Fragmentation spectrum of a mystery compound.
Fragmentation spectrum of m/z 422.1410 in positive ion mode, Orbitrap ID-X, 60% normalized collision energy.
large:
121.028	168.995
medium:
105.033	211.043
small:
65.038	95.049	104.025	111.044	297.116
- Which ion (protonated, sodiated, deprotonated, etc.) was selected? [M+H]+
- Precursor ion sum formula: C24H24NO4S+
- Fragment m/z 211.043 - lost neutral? C14H13NO
- Identify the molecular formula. C24H23NO4S
- How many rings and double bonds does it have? 14
- Which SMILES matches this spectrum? Cc1ccc(NC(=O)c2ccc(S(=O)(=O)C(C)C)cc2)c(C(=O)c2ccccc2)c1
